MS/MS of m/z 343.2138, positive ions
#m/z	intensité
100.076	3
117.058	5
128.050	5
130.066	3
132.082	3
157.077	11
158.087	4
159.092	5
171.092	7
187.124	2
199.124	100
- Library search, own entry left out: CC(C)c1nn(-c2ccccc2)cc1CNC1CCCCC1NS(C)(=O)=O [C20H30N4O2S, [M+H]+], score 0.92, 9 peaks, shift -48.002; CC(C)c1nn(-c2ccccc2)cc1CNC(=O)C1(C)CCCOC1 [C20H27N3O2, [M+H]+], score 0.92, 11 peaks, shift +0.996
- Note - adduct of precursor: [M+H]+
- What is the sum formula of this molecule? C19H26N4O2
- What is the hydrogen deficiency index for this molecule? 9
- Best-matching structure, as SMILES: COC1CNC(C(=O)NCc2cn(-c3ccccc3)nc2C(C)C)C1
- Proper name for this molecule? (2R,4S)-4-methoxy-N-{[1-phenyl-3-(propan-2-yl)-1H-pyrazol-4-yl]methyl}pyrrolidine-2-carboxamide
- Which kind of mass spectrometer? Bruker timsTOF Pro 2
- Which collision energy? 40 eV
- CCS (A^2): 197.7
